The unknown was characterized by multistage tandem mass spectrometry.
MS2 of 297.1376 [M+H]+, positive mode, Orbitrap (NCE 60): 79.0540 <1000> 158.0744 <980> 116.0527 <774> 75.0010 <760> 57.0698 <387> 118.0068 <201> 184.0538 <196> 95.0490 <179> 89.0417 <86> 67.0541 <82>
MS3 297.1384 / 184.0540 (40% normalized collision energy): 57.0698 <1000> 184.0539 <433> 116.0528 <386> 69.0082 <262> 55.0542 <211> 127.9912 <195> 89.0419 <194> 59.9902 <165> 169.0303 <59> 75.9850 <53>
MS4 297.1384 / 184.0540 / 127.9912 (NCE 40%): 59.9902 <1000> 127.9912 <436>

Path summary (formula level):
C13H21N4O2S+, minus C6H11NO gives C7H10N3OS+, minus C4H8 gives C3H2N3OS+
{"formula": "C13H20N4O2S", "smiles": "CC(C)(C)c1nsc(NC(=O)NC2C=CC(CO)C2)n1"}
